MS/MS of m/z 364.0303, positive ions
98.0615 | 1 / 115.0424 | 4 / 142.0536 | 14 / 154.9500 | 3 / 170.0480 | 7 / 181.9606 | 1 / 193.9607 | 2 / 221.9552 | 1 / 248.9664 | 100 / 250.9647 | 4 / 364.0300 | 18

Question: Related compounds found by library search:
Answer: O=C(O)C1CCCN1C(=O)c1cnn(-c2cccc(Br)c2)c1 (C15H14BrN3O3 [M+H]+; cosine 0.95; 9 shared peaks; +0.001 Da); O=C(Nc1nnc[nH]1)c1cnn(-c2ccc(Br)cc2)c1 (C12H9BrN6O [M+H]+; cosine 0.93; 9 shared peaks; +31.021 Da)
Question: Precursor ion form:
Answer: [M+H]+
Question: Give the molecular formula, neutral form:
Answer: C15H14BrN3O3
Question: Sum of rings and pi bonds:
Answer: 10
Question: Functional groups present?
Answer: carboxylic acid, amide, benzene ring, pyrrolidine, pyrazole, aryl bromide
Question: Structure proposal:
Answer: O=C(O)C1CCN(C(=O)c2cnn(-c3cccc(Br)c3)c2)C1
Question: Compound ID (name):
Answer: 1-[1-(3-bromophenyl)-1H-pyrazole-4-carbonyl]pyrrolidine-3-carboxylic acid
Question: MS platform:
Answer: Bruker timsTOF Pro 2
Question: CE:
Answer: stepped 20/40/60 eV
Question: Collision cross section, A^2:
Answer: 181.1
